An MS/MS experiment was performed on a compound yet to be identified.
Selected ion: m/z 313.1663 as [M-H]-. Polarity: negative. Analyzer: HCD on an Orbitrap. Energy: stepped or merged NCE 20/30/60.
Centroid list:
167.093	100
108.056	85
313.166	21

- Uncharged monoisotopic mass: 314.1743
- Precursor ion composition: C17H21N4O2-
- What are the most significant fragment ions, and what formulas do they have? 167.093 C7H11N4O-, 108.056 C5H6N3-
- Calculated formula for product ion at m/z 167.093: C7H11N4O-
- Loss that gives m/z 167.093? C10H10O
- So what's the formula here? C17H22N4O2
- How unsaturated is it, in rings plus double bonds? 9
- Annotated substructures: amide; benzene ring
- Compound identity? rac-2-(3,4-dimethylphenyl)-N-[(3R,4R)-4-(5-methyl-1H-1,2,4-triazol-3-yl)oxolan-3-yl]acetamide
- Give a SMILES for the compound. Cc1nc(C2COCC2NC(=O)Cc2ccc(C)c(C)c2)n[nH]1
